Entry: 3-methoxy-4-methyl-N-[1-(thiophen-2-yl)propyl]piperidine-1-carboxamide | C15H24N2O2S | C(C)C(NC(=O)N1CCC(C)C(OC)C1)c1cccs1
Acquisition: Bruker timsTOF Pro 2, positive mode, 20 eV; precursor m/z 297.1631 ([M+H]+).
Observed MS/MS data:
156.1029 100 C8H14NO2+
125.0429 61 C7H9S+
213.1603 29 C11H21N2O2+
130.1235 25 C7H16NO+
173.1291 13 C8H17N2O2+
98.0973 11 C6H12N+
297.1628 8 C15H25N2O2S+
97.0112 6 C5H5S+
141.1029 5 C7H13N2O+
Collision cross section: 166.1
